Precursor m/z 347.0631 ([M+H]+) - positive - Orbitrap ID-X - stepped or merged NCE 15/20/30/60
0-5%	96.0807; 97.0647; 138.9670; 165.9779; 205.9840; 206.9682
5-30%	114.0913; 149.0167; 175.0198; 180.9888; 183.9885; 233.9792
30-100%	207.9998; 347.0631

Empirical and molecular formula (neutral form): C15H14N4O2S2. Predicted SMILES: C=CC1OCCC1NC(=O)Nc1nc2ccc3scnc3c2s1.
